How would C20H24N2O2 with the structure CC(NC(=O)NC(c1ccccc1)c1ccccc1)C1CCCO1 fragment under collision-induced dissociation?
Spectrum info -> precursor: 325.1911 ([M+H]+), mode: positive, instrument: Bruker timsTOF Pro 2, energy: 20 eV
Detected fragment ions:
mz: [116.1075, 167.0863, 99.0808, 325.1907]
height: [1.000, 0.288, 0.266, 0.057]
